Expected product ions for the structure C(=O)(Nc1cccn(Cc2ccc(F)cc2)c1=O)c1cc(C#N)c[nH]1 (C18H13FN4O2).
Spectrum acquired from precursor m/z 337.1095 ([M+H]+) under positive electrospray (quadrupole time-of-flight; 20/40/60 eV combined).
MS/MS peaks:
83.029, 7; 109.045, 100 = C7H6F+; 219.094, 51 = C12H12FN2O+; 337.109, 3 = C18H14FN4O2+
CCS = 184.6
